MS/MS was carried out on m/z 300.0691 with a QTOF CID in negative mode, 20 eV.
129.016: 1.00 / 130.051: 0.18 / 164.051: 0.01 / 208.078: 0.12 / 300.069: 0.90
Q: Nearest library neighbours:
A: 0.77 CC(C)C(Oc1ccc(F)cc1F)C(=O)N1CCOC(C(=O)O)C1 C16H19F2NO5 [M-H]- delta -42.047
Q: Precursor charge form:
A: [M-H]-
Q: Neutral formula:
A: C13H13F2NO5
Q: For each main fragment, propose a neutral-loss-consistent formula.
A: 208.078 C11H11FNO2-; 130.051 C5H8NO3-; 129.016 C6H3F2O-
Q: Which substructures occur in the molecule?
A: carboxylic acid; amide; benzene ring; morpholine; aryl fluoride
Q: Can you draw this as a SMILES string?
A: O=C(O)C1CN(C(=O)COc2ccc(F)cc2F)CCO1
